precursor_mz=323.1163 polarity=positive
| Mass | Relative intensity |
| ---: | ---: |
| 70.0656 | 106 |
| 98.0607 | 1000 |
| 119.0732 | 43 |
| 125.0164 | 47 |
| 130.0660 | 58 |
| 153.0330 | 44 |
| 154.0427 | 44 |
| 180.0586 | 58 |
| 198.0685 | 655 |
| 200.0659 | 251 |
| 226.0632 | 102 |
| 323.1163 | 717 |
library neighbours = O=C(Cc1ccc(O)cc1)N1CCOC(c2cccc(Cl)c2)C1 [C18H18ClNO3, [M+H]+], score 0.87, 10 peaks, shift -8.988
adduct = [M+H]+
formula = C16H19ClN2O3
fragments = 226.0632 C11H13ClNO2+; 198.0685 C10H13ClNO+; 180.0586 C10H11ClN+; 98.0607 C5H8NO+; 70.0656 C4H8N+
groups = amide, lactam, benzene ring, morpholine, aryl chloride
smiles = O=C(C1CCCC(=O)N1)N1CCOC(c2cccc(Cl)c2)C1
instrument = Bruker timsTOF Pro 2
collision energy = stepped 20/40/60 eV
ccs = 171.4
